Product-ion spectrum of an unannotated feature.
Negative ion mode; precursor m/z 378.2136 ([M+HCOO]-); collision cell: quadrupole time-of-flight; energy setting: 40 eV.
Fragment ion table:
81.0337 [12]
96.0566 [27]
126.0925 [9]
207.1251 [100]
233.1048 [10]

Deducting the [M+HCOO]- adduct from the precursor gives 378.2136 - 44.9982 = 333.2154 Da.
Candidates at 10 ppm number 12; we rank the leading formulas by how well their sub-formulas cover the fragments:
C16H31NO6 +0.8 ppm, 100%
C17H35NOS2 -1.8 ppm, 100%
C17H27N5O2 -3.2 ppm, 100%
C15H32N3O3P -8.2 ppm, 100%
C20H31NOS +8.3 ppm, 100%
Coverage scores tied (C17H27N5O2, C16H31NO6); formula set to C17H27N5O2 (-3.2 ppm, RDBE 7).
Key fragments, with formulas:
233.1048 C11H13N4O2-, loss of C7H15NO2
207.1251 C10H15N4O-, loss of C8H13NO3
126.0925 C7H12NO-, loss of C11H16N4O3
96.0566 C4H6N3-, loss of C14H22N2O4
81.0337 C5H5O-, loss of C13H23N5O3
Give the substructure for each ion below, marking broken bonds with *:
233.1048 *C(=O)Nc1cnn(CC(=O)NC2CCCC2)c1
96.0566 *Cn1cc(N*)cn1
Compound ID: N-cyclopentyl-2-(4-{[(hex-5-en-3-yl)carbamoyl]amino}-1H-pyrazol-1-yl)acetamide; molecular formula C17H27N5O2; SMILES C=CCC(CC)NC(=O)Nc1cnn(CC(=O)NC2CCCC2)c1
